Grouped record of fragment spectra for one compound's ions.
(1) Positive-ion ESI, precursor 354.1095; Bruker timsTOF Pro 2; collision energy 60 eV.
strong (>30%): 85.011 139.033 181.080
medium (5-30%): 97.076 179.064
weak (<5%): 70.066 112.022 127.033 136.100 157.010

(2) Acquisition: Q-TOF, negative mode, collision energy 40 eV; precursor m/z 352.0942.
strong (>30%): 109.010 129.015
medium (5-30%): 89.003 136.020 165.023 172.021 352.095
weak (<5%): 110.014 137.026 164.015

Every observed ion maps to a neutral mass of 353.1022 from 354.1095 as [M+H]+, 353.1015 from 352.0942 as [M-H]-.
Formula	C16H17F2N3O2S
Fragments	from the [M-H]- precursor, 165.023 C8H4FNO2-; 136.020 C7H3FNO-; 129.015 C6H3F2O-; 109.010 C6H2FO-; 89.003 C6HO-
Smiles	O=C(NCCc1csc(N2CCCC2)n1)c1c(F)ccc(O)c1F
